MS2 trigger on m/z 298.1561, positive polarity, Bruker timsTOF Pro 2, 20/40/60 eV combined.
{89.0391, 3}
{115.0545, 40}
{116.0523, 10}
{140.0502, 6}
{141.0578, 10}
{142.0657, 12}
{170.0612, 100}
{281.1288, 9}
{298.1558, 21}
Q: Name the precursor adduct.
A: [M+H]+
Q: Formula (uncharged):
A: C17H19N3O2
Q: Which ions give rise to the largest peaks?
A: 281.1288 C17H17N2O2+; 170.0612 C11H8NO+; 142.0657 C10H8N+; 141.0578 C10H7N+; 140.0502 C10H6N+; 115.0545 C9H7+
Q: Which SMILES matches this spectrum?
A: CC1CN(C(=O)c2ccc(C3(C#N)CC3)cc2)CC1C(N)=O
Q: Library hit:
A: (3S,4S)-1-[4-(1-cyanocyclopropyl)benzoyl]-4-methylpyrrolidine-3-carboxamide
